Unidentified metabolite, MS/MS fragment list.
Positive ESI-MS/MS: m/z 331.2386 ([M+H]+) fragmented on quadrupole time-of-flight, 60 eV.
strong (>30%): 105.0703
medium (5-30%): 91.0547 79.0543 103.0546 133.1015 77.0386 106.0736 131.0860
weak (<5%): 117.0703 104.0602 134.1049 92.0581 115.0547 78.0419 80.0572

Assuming [M+H]+, what neutral mass results? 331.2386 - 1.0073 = 330.2313 Da.
Even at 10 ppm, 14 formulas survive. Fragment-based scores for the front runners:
C13H30N8S -0.3 ppm, 79%
C20H30N2O2 +1.8 ppm, 92%
C15H28F2N6 -9.2 ppm, 79%
C16H26N8 +9.9 ppm, 91%
NOTE: C20H30N2O2 and C16H26N8 tie on coverage -> reporting C20H30N2O2 (+1.8 ppm, RDBE 7)
Fragment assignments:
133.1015 C10H13+, loss of C10H18N2O2
105.0703 C8H9+, loss of C12H22N2O2
103.0546 C8H7+, loss of C12H24N2O2
91.0547 C7H7+, loss of C13H24N2O2; benzyl/tropylium
79.0543 C6H7+, loss of C14H24N2O2
Parts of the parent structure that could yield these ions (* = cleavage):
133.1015 *CCc1ccccc1CC
105.0703 *c1ccccc1CC
103.0546 *c1ccccc1CC
79.0543 *c1ccccc1*
Assigned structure CCc1ccccc1CCN1CCC(C2OCCC2C(N)=O)CC1; molecular formula C20H30N2O2.
